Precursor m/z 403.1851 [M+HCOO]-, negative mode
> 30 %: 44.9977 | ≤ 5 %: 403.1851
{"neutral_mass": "358.1868", "candidate_formulas": "C18H25F3N2O2 (+0.2 ppm), C15H32ClFN2O2S (+3.3 ppm), C16H30F3O3P (-4.4 ppm), C15H26N4O6 (+4.6 ppm), C17H30ClF3O2 (-4.9 ppm); 26 CHNOPSFCl formulas within 5 ppm", "formula": "C18H25F3N2O2", "groups": "alcohol, urea, benzene ring, trifluoromethyl", "smiles": "CC(CCNC(=O)N1CC(C(C)(C)O)C1)c1cccc(C(F)(F)F)c1", "instrument": "Orbitrap ID-X", "collision_energy": "15% (normalized)"}
